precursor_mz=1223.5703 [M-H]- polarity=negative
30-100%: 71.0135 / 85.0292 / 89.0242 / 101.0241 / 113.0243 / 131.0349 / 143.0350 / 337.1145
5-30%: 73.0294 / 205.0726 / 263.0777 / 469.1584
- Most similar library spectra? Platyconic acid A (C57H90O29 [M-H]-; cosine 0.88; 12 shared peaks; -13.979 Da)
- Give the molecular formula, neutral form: C57H92O28
- Which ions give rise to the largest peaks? 131.0349 C5H7O4-, 113.0243 C5H5O3-, 101.0241 C4H5O3-, 85.0292 C4H5O2-, 71.0135 C3H3O2-
- Key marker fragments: 113.0243 = hexuronic-acid or hexose ring fragment
- Ring/double-bond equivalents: 12
- Can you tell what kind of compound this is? Prenol lipids / Terpene glycosides
- npclassifier: Terpenoids / Triterpenoids / Oleanane triterpenoids
- Any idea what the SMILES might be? CC1OC(OC2C(OC(=O)C34CCC(C)(C)CC3C3=CCC5C6(C)CC(O)C(OC7OC(CO)C(O)C(O)C7O)C(CO)(CO)C6CCC5(C)C3(C)CC4O)OCC(O)C2O)C(O)C(O)C1OC1OCC(O)C(OC2OCC(O)(CO)C2O)C1O
- Which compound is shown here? Platycodin D
- MS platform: Orbitrap ID-X
- CE: stepped or merged NCE 20/45/60
